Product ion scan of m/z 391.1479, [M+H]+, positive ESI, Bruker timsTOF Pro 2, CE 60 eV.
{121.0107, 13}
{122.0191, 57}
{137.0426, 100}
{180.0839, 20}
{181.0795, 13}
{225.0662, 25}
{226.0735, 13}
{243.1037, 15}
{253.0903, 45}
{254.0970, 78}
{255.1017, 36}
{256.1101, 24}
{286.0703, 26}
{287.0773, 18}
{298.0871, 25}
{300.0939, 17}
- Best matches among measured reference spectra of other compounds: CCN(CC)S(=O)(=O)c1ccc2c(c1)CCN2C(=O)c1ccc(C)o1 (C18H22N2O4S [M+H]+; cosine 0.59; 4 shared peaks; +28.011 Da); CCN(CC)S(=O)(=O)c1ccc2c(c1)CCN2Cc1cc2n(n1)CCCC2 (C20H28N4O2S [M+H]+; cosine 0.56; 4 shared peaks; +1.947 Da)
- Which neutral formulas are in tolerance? C12H27FN4O5S2 (-0.2 ppm), C23H22N2O2S (+1.1 ppm), C22H24ClFO3 (+2.1 ppm), C19H23F4O2P (+8.8 ppm); 141 CHNOPSFCl formulas within 10 ppm
- So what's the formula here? C23H22N2O2S
- Predicted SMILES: c1cc(C=C2CN(CC)Cc3c2nc2ccccc2c3C(=O)O)ccc1SC
- What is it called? 2-ethyl-4-{[4-(methylsulfanyl)phenyl]methylidene}-1H,2H,3H,4H-benzo[b]1,6-naphthyridine-10-carboxylic acid
